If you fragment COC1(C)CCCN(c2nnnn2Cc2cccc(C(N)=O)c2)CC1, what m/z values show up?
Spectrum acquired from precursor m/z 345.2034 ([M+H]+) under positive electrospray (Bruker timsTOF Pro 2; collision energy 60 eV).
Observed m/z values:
Big peaks, 30-100%: 77.039 79.055 106.066 134.060. Mid-size peaks, 5-30%: 78.035 91.055 92.050 116.050.
